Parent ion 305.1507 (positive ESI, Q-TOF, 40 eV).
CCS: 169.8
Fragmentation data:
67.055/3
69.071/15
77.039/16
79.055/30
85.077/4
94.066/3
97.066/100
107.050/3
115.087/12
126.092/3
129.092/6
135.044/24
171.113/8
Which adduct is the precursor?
[M+H]+
Monoisotopic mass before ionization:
304.1423
What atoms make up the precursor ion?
C16H21N2O4+
Determine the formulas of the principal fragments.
97.066 C6H9O+, 79.055 C6H7+, 77.039 C6H5+
Formula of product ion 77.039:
C6H5+
Going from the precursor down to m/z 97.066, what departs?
C10H12N2O3
Which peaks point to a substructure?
77.039 = phenyl
Which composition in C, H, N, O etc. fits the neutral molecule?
C16H20N2O4
Double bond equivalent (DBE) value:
8
Does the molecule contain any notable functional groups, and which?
phenol; methoxy; benzene ring
Identify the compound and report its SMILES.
COCC1(c2noc(-c3cccc(C)c3O)n2)CCCCO1
